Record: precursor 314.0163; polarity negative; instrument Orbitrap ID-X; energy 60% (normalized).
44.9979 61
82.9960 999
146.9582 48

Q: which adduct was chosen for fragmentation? [M+HCOO]-. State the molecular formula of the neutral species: C11H11NO3S2. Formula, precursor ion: C12H12NO5S2-. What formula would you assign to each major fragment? 146.9582 C4H3O2S2-, 82.9960 C4H3S-. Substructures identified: phenol, aniline nitrogen, sulfonamide, benzene ring, thiophene. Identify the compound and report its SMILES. CN(c1ccc(O)cc1)S(=O)(=O)c1cccs1. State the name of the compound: N-(4-hydroxyphenyl)-N-methylthiophene-2-sulfonamide.
